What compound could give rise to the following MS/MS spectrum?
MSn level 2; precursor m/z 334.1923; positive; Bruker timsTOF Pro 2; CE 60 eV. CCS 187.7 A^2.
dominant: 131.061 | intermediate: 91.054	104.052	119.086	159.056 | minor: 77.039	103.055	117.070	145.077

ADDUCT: [M+H]+
FORMULA: C21H23N3O
SMILES: Cc1ccc(CN(C(=O)Cc2c[nH]c3ncccc23)C2CC2)cc1C
NAME: N-cyclopropyl-N-[(3,4-dimethylphenyl)methyl]-2-{1H-pyrrolo[2,3-b]pyridin-3-yl}acetamide
